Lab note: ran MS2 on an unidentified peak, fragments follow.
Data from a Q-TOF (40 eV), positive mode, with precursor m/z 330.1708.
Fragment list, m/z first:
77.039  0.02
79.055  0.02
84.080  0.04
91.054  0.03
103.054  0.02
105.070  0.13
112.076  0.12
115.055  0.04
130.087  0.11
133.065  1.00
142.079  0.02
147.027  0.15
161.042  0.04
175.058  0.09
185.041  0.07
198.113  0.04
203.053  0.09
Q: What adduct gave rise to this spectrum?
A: [M+H]+
Q: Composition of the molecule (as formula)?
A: C19H23NO4
Q: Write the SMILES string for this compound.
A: O=C(O)C1CC2CCCCC2N1C(=O)C1OCCc2ccccc21
